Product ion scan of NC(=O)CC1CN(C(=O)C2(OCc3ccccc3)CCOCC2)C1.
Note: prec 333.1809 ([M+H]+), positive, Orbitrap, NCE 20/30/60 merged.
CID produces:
0-5%: m/z 53.0384 / 115.0865 / 116.0706
5-30%: m/z 55.0541 / 98.0599 / 110.0600 / 127.0865 / 150.0914 / 195.1128 / 333.1807
30-100%: m/z 91.0541 / 225.1235
